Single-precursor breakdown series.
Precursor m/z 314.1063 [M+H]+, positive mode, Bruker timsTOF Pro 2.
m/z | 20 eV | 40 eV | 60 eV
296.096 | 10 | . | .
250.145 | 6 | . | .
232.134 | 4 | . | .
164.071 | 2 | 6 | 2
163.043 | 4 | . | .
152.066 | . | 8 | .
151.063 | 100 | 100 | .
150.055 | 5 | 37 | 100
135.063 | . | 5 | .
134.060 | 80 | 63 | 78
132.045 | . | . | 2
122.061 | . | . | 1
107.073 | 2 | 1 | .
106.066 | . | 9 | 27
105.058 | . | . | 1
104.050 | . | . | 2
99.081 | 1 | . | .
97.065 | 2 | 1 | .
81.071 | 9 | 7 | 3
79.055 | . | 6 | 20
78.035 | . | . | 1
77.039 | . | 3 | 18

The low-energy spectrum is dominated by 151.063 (C8H9NO2+), the high-energy spectrum by 150.055 (C8H8NO2+).
Fragments	296.096 C14H18NO4S+; 151.063 C8H9NO2+; 150.055 C8H8NO2+; 134.060 C8H8NO+; 106.066 C7H8N+; 79.055 C6H7+; 77.039 C6H5+
Formula	C14H19NO5S
Smiles	CN(c1ccc(C(=O)O)cc1)S(=O)(=O)CC1CCCCO1
